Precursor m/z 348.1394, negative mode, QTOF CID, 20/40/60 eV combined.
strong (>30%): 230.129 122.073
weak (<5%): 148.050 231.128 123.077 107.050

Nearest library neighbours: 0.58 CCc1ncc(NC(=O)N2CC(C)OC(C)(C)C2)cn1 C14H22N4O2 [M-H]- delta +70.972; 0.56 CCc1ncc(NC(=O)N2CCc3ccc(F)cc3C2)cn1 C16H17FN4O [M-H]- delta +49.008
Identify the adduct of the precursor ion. [M-H]-
Give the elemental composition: C17H23N3O3S
Composition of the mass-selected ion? C17H22N3O3S-
Key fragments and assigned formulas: 230.129 C13H16N3O-, 122.073 C6H8N3-
Structure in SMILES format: C1CS(=O)(=O)CC1n1nc(C2CC2)cc1NC(=O)CC1C=CCC1
Compound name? 2-(cyclopent-2-en-1-yl)-N-[3-cyclopropyl-1-(1,1-dioxo-1lambda6-thiolan-3-yl)-1H-pyrazol-5-yl]acetamide
